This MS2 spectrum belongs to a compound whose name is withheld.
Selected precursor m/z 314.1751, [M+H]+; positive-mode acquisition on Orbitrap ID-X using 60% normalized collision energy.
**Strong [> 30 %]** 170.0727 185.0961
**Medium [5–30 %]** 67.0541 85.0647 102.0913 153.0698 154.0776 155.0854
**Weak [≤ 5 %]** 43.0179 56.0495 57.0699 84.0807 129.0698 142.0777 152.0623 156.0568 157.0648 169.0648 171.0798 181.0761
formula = C19H23NO3
smiles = COc1ccc2cc(C(C)C(=O)NCC3CCCO3)ccc2c1
